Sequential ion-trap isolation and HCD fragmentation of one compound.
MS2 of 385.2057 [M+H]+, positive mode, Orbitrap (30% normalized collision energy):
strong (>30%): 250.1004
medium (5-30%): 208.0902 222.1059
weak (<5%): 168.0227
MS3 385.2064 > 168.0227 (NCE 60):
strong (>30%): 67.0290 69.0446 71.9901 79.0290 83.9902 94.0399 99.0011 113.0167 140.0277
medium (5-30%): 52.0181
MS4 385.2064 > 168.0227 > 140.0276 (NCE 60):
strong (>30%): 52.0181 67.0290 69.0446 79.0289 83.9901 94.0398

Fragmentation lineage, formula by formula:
C21H29N4OS+ -(C15H23N)-> C6H6N3OS+ -(CO)-> C5H6N3S+
Q: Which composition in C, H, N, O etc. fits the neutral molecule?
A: C21H28N4OS
Q: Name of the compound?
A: N-(2-ethyl-6-methylphenyl)-2-((3-(3-methylpiperidin-1-yl)pyrazin-2-yl)thio)acetamide
Q: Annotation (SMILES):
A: CCc1cccc(C)c1NC(=O)CSc1nccnc1N1CCCC(C)C1
